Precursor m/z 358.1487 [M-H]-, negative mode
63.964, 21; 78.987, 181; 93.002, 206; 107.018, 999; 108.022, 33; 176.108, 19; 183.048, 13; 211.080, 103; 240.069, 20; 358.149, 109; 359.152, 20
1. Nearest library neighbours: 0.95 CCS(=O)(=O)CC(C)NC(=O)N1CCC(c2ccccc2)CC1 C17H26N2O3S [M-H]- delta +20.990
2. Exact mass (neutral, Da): 359.1555
3. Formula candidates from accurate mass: C20H25NO3S (+1.3 ppm), C14H25ClF3N3O2 (-7.7 ppm), C18H24F3NOS (+8.1 ppm), C15H23F2N5OS (-8.8 ppm); 62 CHNOPSFCl formulas within 10 ppm
4. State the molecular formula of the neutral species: C20H25NO3S
5. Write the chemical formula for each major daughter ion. 107.018 C3H7O2S-; 93.002 C2H5O2S-; 78.987 CH3O2S-
6. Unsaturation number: 9
7. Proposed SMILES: CC(NC(=O)C(C)S(=O)(=O)CCCc1ccccc1)c1ccccc1
8. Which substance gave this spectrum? N-(1-phenylethyl)-2-(3-phenylpropanesulfonyl)propanamide
9. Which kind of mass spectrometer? Bruker timsTOF Pro 2
10. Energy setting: 20 eV
11. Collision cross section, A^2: 187.5
